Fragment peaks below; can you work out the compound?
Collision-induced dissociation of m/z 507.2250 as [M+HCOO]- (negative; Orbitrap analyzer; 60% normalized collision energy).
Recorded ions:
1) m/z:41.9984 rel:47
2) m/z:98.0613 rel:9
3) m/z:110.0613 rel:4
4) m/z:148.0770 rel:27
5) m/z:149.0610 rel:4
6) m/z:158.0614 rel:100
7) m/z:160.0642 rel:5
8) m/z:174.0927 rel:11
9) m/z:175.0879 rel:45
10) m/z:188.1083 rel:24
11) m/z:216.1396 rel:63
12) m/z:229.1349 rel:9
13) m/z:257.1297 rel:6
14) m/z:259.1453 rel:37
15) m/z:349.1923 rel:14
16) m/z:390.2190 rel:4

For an [M+HCOO]- ion, the uncharged species has mass 507.2250 - 44.9982 = 462.2268 Da.
Mass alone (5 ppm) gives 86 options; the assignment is C26H30N4O4, error +0.2 ppm, RDBE 14.
Taking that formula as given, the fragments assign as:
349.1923 C22H25N2O2-, loss of C5H6N2O4
259.1453 C15H19N2O2-, loss of C12H12N2O4
216.1396 C14H18NO-, loss of C13H13N3O5
188.1083 C12H14NO-, loss of C15H17N3O5
175.0879 C10H11N2O-, loss of C17H20N2O5
174.0927 C11H12NO-, loss of C16H19N3O5
158.0614 C10H8NO-, loss of C17H23N3O5
148.0770 C9H10NO-, loss of C18H21N3O5
41.9984 CNO-, loss of C26H31N3O5; cyanate
Proposed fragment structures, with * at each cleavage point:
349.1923 *c1cccc(CNC(=O)C2CCCN(C(=O)c3cc(C)cc(C)c3)C2)c1
259.1453 *NC(=O)C1CCCN(C(=O)c2cc(C)cc(C)c2)C1
216.1396 *C1CCCN(C(=O)c2cc(C)cc(C)c2)C1
148.0770 *N(*)C(=O)c1cc(C)cc(C)c1
ID: Cc1cc(C)cc(C(=O)N2CCCC(C(=O)NCc3cccc(C4(C)NC(=O)NC4=O)c3)C2)c1  FORMULA: C26H30N4O4
Mirror-image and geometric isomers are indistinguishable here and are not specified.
